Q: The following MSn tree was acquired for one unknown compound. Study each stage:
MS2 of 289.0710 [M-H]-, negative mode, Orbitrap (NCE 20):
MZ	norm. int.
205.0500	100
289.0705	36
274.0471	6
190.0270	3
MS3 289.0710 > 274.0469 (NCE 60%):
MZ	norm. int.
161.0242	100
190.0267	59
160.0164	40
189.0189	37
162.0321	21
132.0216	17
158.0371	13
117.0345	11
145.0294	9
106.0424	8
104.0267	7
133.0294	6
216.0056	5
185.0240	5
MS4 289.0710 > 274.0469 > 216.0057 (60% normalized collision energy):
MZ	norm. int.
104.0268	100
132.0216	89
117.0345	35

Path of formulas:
C15H13O6- -(CH3)-> C14H10O6- -(C3H6O)-> C11H4O5-
- Proposed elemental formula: C15H14O6
- Which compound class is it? Naphthopyrans / Naphthopyranones
- Origin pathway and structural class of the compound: Polyketides / Naphthalenes
- Structure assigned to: O8-Demethylfonsecin B
- Translate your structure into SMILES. COc1cc(O)cc2cc3c(c(O)c12)C(=O)CC(C)(O)O3
- What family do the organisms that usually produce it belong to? Trichocomaceae
